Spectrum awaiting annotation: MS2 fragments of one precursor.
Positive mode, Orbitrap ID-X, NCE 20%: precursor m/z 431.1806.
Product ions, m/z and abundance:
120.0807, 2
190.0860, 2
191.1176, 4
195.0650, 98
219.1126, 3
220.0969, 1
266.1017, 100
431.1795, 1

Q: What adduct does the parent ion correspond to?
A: [M+H]+
Q: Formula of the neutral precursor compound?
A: C22H26N2O7
Q: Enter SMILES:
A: COc1cc(C(=O)NCCC(=O)NC(Cc2ccccc2)C(=O)O)cc(OC)c1OC
